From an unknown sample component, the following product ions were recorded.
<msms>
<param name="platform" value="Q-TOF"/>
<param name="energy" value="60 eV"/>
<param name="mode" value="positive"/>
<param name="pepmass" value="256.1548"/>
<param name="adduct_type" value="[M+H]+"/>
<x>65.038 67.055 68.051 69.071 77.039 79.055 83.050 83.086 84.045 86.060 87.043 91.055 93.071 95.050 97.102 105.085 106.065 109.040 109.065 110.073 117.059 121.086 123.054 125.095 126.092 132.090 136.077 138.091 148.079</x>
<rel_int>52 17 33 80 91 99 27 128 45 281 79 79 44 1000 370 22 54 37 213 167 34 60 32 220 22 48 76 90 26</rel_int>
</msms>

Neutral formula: C13H21NO4
Unsaturation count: 4
Groups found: carboxylic acid; amide; morpholine
Enter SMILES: CC1(C)C(C(=O)N2CCOC(C(=O)O)C2)C1(C)C
Compound: 4-(2,2,3,3-tetramethylcyclopropanecarbonyl)morpholine-2-carboxylic acid
